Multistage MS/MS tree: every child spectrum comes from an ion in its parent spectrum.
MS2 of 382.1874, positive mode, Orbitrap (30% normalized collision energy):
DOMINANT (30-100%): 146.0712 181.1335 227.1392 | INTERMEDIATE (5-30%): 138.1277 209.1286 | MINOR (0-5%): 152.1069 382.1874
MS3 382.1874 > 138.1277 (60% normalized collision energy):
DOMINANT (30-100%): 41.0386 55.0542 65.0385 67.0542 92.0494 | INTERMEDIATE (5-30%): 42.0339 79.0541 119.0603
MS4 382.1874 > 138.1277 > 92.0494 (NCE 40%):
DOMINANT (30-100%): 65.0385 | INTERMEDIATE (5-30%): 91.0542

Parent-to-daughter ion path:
C20H24N5O3+ -(C11H8N4O3)-> C9H16N+ -(C3H10)-> C6H6N+
Adduct: [M+H]+
Formula: C20H23N5O3
Smiles: CC1CC(C)CC2(C1)NC(=O)N(CC(=O)Nc1ccc3nccnc3c1)C2=O
